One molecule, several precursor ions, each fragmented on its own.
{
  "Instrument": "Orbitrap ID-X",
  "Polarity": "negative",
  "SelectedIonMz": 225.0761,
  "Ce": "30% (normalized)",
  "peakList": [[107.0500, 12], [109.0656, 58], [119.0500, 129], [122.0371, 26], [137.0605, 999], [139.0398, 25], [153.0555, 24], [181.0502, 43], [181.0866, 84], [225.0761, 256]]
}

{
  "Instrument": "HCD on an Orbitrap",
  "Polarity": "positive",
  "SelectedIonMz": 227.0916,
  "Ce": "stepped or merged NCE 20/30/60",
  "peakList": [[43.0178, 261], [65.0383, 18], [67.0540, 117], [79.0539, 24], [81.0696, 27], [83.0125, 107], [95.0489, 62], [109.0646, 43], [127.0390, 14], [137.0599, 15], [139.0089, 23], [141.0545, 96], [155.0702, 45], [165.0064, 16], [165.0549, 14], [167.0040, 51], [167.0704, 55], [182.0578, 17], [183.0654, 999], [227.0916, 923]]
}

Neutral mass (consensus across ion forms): 226.0834 from 225.0761 as [M-H]-, 226.0843 from 227.0916 as [M+H]+
Best-fit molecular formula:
C11H14O5
Determine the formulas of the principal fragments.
from the [M+H]+ precursor, 183.0654 C9H11O4+; 141.0545 C7H9O3+; 83.0125 C4H3O2+; 67.0540 C5H7+; 43.0178 C2H3O+
How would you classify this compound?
Pyrans / Pyranones and derivatives
Assigned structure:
Cc1c(O)c2c(oc1=O)C(C)(O)C(C)OC2
